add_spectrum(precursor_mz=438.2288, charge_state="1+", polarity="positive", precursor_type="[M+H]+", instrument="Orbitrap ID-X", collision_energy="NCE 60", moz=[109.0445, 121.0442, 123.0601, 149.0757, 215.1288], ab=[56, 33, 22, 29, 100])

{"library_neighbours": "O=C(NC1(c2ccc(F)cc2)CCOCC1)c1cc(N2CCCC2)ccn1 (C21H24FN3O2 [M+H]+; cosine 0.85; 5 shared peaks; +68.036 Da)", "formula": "C24H28FN5O2", "fragments": "215.1288 C12H15N4+, 121.0442 C8H6F+, 109.0445 C7H6F+", "smiles": "Cc1nn(-c2nc(C)cc(C)n2)c(C)c1CC(=O)NC1(c2ccc(F)cc2)CCOCC1"}
